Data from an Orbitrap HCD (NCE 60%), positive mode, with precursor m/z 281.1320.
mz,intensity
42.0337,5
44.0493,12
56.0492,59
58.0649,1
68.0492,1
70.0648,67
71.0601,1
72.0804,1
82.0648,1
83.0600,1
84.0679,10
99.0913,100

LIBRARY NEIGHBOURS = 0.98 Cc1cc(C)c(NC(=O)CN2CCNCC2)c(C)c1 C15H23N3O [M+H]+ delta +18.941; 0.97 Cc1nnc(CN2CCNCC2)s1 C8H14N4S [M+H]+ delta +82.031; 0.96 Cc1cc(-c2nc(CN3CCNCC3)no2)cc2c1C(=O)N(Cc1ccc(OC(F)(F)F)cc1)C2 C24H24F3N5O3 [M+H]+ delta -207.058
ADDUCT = [M+H]+
FORMULA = C12H14F2N6
PRECURSOR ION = C12H15F2N6+
SMILES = Fc1ccc(-n2nnnc2CN2CCNCC2)cc1F
